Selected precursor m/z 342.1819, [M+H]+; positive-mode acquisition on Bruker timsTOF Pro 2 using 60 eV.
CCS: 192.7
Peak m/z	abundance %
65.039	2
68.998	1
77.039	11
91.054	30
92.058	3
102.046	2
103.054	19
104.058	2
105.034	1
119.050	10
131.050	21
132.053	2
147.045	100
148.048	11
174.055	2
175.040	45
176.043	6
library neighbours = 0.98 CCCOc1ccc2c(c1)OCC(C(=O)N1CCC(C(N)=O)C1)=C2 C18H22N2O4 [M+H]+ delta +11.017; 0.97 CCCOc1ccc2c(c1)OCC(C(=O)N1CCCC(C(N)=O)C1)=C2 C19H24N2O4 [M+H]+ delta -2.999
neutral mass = 341.1739
candidate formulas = C12H23N9OS (0.0 ppm), C19H23N3O3 (+2.0 ppm), C17H25F2N3S (+2.6 ppm), C16H30ClF2NS (-2.7 ppm), C14H29F2N3S2 (-7.2 ppm); 42 CHNOPSFCl formulas within 10 ppm
formula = C19H23N3O3
diagnostic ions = 147.045 = coumaroyl acylium; 91.054 = benzyl/tropylium; 77.039 = phenyl
smiles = CCCOc1ccc2c(c1)OCC(C(=O)NC(C)Cn1cccn1)=C2
